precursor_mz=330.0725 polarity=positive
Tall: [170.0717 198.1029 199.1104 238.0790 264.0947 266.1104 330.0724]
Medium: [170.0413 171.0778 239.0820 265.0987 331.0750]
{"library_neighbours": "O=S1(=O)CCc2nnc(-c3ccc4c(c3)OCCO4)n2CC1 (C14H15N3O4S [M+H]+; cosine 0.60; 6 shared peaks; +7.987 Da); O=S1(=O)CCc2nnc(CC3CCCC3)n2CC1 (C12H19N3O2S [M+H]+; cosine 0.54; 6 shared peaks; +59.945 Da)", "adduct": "[M+H]+", "formula": "C13H13F2N3O3S", "precursor_ion": "C13H14F2N3O3S+", "groups": "sulfone, benzene ring", "smiles": "O=S1(=O)CCc2nnc(-c3cccc(OC(F)F)c3)n2CC1", "instrument": "Bruker timsTOF Pro 2", "collision_energy": "40 eV", "ccs": "171.7"}
